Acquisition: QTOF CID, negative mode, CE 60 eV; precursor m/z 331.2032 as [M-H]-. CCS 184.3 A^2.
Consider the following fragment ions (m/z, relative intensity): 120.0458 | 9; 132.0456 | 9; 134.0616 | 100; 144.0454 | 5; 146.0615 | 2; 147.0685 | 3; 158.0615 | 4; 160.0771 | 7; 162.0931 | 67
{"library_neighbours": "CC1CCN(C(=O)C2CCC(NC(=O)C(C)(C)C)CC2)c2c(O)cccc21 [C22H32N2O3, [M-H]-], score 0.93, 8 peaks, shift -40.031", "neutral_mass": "332.2100", "candidate_formulas": "C19H28N2O3 (+1.5 ppm), C9H26F2N8O3 (+2.7 ppm), C18H33ClO3 (-4.1 ppm), C12H25FN8O2 (+6.1 ppm), C15H24N8O (+9.5 ppm); 18 CHNOPSFCl formulas within 10 ppm", "formula": "C19H28N2O3", "fragments": "162.0931 C10H12NO-, 134.0616 C8H8NO-, 132.0456 C8H6NO-", "name": "1-(8-hydroxy-4-methyl-1,2,3,4-tetrahydroquinolin-1-yl)-5-(morpholin-4-yl)pentan-1-one", "smiles": "CC1CCN(C(=O)CCCCN2CCOCC2)c2c(O)cccc21"}
